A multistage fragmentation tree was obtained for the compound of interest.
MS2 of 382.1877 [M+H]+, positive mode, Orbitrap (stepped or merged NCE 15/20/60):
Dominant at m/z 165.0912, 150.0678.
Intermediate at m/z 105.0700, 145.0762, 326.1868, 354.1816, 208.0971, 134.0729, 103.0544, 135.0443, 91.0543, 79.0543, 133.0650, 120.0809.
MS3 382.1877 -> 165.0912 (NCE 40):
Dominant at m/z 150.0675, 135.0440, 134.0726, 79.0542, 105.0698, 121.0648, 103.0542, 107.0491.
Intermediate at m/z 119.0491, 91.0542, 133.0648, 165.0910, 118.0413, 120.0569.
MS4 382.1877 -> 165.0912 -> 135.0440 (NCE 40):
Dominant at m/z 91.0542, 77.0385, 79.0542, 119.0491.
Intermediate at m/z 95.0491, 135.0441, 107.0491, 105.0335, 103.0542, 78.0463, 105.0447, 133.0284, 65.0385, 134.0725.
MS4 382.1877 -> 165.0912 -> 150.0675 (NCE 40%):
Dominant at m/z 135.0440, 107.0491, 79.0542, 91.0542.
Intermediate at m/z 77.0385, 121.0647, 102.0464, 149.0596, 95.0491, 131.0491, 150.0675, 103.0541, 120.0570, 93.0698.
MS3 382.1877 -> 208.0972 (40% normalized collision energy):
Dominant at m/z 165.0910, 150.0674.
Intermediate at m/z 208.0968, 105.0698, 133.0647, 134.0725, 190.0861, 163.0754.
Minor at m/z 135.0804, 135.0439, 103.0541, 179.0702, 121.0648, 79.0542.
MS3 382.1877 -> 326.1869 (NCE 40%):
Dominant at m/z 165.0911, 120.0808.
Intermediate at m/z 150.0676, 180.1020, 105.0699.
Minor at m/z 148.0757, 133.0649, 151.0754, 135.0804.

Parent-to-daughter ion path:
C20H24N5O3+ -(C10H11N5O)-> C10H13O2+ -(C2H6)-> C8H7O2+
C20H24N5O3+ -(C10H11N5O)-> C10H13O2+ -(CH3)-> C9H10O2+
C20H24N5O3+ -(C9H10N4)-> C11H14NO3+
C20H24N5O3+ -(CN2O)-> C19H24N3O2+
FORMULA: C20H23N5O3
SMILES: COc1ccc(CCNC(=O)C(Cc2ccccc2)n2cnnn2)cc1OC
